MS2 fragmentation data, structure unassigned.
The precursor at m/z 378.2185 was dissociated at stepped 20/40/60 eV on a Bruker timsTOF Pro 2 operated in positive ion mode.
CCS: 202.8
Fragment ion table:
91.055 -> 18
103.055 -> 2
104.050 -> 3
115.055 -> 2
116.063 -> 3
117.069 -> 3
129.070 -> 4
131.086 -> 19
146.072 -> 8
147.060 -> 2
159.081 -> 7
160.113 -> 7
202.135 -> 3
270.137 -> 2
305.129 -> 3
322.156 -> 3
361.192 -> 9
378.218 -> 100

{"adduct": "[M+H]+", "neutral_mass": "377.2103", "precursor_ion": "C23H28N3O2+", "fragments": "361.192 C23H25N2O2+, 160.113 C11H14N+, 159.081 C11H11O+, 146.072 C8H8N3+, 131.086 C10H11+, 129.070 C10H9+, 116.063 C9H8+, 91.055 C7H7+", "neutral_losses": "H3N (ammonia) to 361.192", "diagnostic_ions": "91.055 = benzyl/tropylium", "formula": "C23H27N3O2", "rdbe": "12", "groups": "amide; aniline nitrogen; benzene ring; piperidine", "name": "2-(1-benzylcyclopropaneamido)-5-(piperidin-1-yl)benzamide", "smiles": "C1(Cc2ccccc2)(C(=O)Nc2ccc(N3CCCCC3)cc2C(N)=O)CC1"}
